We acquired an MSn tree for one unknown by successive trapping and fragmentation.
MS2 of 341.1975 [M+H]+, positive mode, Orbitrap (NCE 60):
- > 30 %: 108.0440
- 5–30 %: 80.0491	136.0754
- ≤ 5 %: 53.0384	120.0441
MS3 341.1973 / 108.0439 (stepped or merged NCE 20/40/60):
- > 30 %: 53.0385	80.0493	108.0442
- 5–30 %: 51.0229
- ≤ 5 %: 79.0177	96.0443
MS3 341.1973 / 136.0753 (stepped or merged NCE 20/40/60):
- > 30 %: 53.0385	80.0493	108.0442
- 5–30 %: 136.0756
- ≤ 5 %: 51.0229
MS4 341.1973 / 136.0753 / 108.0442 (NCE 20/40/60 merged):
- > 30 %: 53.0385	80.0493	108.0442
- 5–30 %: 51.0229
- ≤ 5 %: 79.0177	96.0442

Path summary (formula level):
C19H25N4O2+, minus C13H19N3O gives C6H6NO+
C19H25N4O2+, minus C11H15N3O gives C8H10NO+, minus C2H4 gives C6H6NO+
{"formula": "C19H24N4O2", "smiles": "CCOc1ccc(CN2CCN(C(=O)Cc3cccnc3)CC2)cn1", "name": "1-{4-[(6-ETHOXYPYRIDIN-3-YL)METHYL]PIPERAZIN-1-YL}-2-(PYRIDIN-3-YL)ETHAN-1-ONE"}
